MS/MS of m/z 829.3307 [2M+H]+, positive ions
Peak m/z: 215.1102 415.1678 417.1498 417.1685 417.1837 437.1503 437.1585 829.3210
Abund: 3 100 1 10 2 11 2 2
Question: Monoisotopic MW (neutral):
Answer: 414.1613
Question: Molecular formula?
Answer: C22H26N2O4S
Question: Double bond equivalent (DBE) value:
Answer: 11
Question: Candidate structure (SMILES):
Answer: CC(NC(=O)C1CC12CC(C)(C)Oc1ccccc12)c1cccc(S(N)(=O)=O)c1
Question: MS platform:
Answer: Bruker timsTOF Pro 2
Question: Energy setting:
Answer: 20 eV
Question: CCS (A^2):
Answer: 278.7
